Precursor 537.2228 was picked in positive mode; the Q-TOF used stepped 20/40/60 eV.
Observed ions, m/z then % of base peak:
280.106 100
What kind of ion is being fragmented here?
[2M+Na]+
Suggest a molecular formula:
C14H15N3O2
MS2 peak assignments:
280.106 C14H15N3NaO2+
